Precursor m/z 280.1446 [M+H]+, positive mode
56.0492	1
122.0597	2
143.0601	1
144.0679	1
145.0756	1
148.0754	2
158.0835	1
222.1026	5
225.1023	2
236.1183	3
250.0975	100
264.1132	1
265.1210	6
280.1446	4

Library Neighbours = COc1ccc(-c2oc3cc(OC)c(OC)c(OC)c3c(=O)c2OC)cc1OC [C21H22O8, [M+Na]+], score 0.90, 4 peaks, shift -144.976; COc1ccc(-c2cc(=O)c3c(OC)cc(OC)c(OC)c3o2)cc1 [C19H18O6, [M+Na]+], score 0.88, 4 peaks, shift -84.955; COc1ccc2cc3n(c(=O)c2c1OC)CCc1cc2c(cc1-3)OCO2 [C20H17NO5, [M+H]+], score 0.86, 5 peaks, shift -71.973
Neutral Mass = 279.1372
Candidate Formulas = C9H19ClFN7 (-0.5 ppm), C17H17N3O (+0.6 ppm), C7H15F2N9O (+2.0 ppm), C14H18FN3O2 (-3.5 ppm); 6 CHNOPSFCl formulas within 5 ppm
Formula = C17H17N3O
Fragments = 265.1210 C16H15N3O+; 250.0975 C15H12N3O+; 222.1026 C14H12N3+
Neutral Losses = CH3 (a methyl radical) to 265.1210
Name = Verubulin
Smiles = COc1ccc(N(C)c2nc(C)nc3ccccc23)cc1
Instrument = Orbitrap ID-X
Collision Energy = NCE 60
